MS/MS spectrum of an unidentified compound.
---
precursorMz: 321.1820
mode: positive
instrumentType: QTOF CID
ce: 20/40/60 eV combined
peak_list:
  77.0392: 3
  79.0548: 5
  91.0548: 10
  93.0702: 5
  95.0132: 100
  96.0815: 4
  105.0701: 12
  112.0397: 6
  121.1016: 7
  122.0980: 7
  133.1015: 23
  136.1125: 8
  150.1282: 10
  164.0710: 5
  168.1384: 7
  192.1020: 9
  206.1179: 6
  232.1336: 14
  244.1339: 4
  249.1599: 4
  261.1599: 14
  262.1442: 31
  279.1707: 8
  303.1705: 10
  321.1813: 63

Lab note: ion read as [M+H]+, so M = 321.1820 - 1.0073 = 320.1747 Da.
We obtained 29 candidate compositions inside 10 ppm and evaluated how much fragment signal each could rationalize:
C17H24N2O4 +3.5 ppm, 98%
C11H25N6O3P +6.7 ppm, 93%
C10H21FN8O3 +8.3 ppm, 98%
Fragment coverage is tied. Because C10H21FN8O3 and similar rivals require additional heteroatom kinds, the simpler C17H24N2O4 is chosen (+3.5 ppm; RDBE 7).
Fragment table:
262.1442 C15H20NO3+, loss of C2H5NO
261.1599 C15H21N2O2+, loss of C2H4O2
232.1336 C14H18NO2+, loss of C3H7NO2
133.1015 C10H13+, loss of C7H12N2O4
95.0132 C5H3O2+, loss of C12H22N2O2
Annotation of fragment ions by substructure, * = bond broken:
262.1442 *C1CCOC(C2CCCCN2C(=O)c2ccco2)C1
95.0132 *C(=O)c1ccco1
Note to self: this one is CC(=O)NC1CCOC(C2CCCCN2C(=O)c2ccco2)C1, C17H24N2O4.
Note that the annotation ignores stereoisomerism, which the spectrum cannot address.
